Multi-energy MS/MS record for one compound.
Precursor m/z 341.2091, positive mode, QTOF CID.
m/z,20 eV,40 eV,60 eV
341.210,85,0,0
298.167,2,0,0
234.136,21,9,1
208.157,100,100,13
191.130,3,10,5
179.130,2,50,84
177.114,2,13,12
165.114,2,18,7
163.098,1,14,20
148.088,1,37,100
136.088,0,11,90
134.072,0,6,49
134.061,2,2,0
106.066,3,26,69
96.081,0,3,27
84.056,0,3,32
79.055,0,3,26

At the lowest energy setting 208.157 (C10H18N5+) is the base peak; at the highest, 148.088 (C8H10N3+) is.
adduct: [M+H]+
formula: C18H24N6O
smiles: Cc1nnc(C2CN(C)CC23CN(C(=O)c2[nH]ccc2C2CC2)C3)[nH]1
